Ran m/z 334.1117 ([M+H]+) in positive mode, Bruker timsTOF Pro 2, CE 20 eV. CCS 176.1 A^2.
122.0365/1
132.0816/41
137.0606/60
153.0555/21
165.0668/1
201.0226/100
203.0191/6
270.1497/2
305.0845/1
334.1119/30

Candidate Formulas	C18H15N5S (-1.2 ppm), C17H19NO4S (+2.8 ppm), C9H15F4N5O4 (-4.8 ppm), C9H23N3O6S2 (+4.8 ppm); 67 CHNOPSFCl formulas within 10 ppm
Formula	C17H19NO4S
Precursor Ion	C17H20NO4S+
Smiles	O=S(=O)(c1ccc(OC)c(OC)c1)N1CCc2ccccc2C1
